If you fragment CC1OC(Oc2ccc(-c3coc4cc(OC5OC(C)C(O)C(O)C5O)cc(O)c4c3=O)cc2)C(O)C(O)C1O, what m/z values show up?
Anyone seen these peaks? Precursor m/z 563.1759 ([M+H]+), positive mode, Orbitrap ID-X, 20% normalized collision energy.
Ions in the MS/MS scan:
strong (>30%): 417.118 [C21H21O9+]
medium (5-30%): 271.060 [C15H11O5+]
weak (<5%): 85.028 [C4H5O2+] 129.055 [C6H9O3+]
